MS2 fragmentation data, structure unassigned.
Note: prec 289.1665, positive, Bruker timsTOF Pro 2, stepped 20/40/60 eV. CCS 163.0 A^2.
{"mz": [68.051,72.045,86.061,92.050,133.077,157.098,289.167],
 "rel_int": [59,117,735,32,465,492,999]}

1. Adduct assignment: [M+H]+
2. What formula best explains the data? C15H20N4O2
3. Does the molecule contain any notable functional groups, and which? amide, alcohol, secondary amine, benzene ring, pyrrolidine, imidazole
4. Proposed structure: Cc1nc2ccccc2n1CCNC(=O)C1CC(O)CN1
